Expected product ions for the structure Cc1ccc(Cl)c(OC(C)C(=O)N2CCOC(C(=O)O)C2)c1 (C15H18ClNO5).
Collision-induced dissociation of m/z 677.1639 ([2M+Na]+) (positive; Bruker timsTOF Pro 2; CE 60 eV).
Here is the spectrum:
350.0755 1.00; 209.0747 0.05; 169.0416 0.15; 158.0815 0.06; 141.0799 0.09; 135.0802 0.07; 135.0657 0.06; 134.0712 0.04; 132.0664 0.05; 110.0006 0.07; 92.0492 0.05
Ion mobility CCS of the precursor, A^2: 227.9
